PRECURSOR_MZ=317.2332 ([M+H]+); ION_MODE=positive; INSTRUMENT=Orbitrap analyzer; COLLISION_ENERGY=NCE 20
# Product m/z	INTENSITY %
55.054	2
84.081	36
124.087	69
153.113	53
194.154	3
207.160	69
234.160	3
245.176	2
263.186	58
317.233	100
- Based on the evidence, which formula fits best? C18H28N4O
- Diagnostic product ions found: 84.081 = tetrahydropyridinium (piperidine type)
- Any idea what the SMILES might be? C1CCCC(c2nncn2CC2CC2)N1C(=O)CC1CCCC1
- Structure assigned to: 2-CYCLOPENTYL-1-{2-[4-(CYCLOPROPYLMETHYL)-4H-1,2,4-TRIAZOL-3-YL]PIPERIDIN-1-YL}ETHAN-1-ONE
